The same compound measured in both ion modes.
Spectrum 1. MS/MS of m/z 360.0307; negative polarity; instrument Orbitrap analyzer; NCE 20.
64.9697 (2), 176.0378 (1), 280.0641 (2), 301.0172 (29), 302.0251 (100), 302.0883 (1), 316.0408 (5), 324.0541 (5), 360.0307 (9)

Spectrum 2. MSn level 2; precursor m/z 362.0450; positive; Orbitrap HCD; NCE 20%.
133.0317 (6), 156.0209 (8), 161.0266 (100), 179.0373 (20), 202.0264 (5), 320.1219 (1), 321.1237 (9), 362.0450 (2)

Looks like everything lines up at 361.0380 from 360.0307 as [M-H]-, 361.0377 from 362.0450 as [M+H]+ neutral.
Q: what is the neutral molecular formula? C14H16ClNO6S
Assigned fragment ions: from the [M-H]- precursor, 324.0541 C14H14NO6S-, 316.0408 C13H15ClNO4S-, 302.0251 C12H13ClNO4S-, 301.0172 C12H12ClNO4S-
Identify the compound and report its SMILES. O=C(O)COc1ccc(NC(=O)CC2CCS(=O)(=O)C2)cc1Cl
Record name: 2-{2-chloro-4-[2-(1,1-dioxo-1lambda6-thiolan-3-yl)acetamido]phenoxy}acetic acid
